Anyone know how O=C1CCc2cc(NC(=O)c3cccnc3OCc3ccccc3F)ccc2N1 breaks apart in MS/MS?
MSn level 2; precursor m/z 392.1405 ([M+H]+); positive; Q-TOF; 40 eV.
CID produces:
Ion m/z | 109.0456 | 122.0246 | 162.0796 | 189.0661 | 230.0616 | 282.0869 | 283.0942 | 374.1293 | 392.1415
RA | 100 | 5 | 5 | 8 | 23 | 3 | 2 | 8 | 3
ann | C7H6F+ | - | - | C10H9N2O2+ | C13H9FNO2+ | C15H12N3O3+ | - | C22H17FN3O2+ | C22H19FN3O3+
